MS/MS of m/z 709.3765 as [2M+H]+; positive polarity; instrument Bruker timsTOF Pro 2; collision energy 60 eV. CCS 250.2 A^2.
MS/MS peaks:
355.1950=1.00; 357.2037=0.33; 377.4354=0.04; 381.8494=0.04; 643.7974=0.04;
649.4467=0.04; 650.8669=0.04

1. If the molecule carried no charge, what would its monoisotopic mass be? 354.1856
2. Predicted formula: C20H23FN4O
